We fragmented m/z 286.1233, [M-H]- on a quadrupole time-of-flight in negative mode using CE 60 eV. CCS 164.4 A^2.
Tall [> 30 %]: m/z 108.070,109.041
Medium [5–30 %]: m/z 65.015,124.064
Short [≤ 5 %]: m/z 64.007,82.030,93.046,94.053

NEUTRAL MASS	287.1304
PRECURSOR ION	C12H20N3O3S-
FRAGMENTS	108.070 C6H8N2-; 94.053 C5H6N2-; 65.015 C3HN2-
FORMULA	C12H21N3O3S
RDBE	4
GROUPS	alcohol; sulfonamide; imidazole
SMILES	CC(C)c1nc(S(=O)(=O)N(C)CC(O)C2CC2)c[nH]1
NAME	N-(2-cyclopropyl-2-hydroxyethyl)-N-methyl-2-(propan-2-yl)-1H-imidazole-4-sulfonamide
